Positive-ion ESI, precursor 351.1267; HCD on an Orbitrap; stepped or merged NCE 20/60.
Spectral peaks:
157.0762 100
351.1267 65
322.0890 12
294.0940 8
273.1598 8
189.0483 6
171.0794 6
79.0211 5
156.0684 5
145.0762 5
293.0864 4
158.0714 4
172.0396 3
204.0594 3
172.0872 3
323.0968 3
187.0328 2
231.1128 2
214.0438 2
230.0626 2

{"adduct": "[M+H]+", "formula": "C19H18N4OS", "smiles": "CCOc1ccc(Nc2nc(-c3c(C)nc4ccccn34)cs2)cc1"}
